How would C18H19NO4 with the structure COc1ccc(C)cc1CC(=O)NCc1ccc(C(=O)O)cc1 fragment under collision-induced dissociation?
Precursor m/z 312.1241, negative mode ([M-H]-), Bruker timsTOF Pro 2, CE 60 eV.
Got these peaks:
peak 119.0502 51
peak 120.0581 100
peak 144.0451 91
peak 146.0357 58
peak 148.0530 3
peak 253.1121 5
CCS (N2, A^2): 180.7
